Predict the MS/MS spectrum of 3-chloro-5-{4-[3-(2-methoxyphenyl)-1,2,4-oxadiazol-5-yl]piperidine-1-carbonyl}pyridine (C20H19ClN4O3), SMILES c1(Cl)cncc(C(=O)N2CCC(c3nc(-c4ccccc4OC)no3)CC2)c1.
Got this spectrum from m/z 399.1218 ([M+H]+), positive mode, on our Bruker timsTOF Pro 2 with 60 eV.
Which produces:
BIG PEAKS (>30%) | 111.9952 [C5H3ClN+] 139.9900 [C6H3ClNO+]
MID-SIZE PEAKS (5-30%) | 76.0188 [C5H2N+] 142.0053 [C6H5ClNO+]
SMALL PEAKS (<5%) | 169.0164 [C7H6ClN2O+]
